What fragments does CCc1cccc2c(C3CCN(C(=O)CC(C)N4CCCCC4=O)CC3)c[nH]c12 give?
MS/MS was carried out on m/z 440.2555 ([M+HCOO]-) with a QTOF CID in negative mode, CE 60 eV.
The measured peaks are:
(394.253 399) <C24H32N3O2->,(295.182 842) <C19H23N2O->,(280.158 63),(269.166 67) <C17H21N2O->
(227.156 249) <C15H19N2->,(227.150 187),(170.098 999) <C12H12N->,(96.045 56) <C5H6NO->
Collision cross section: 289.0
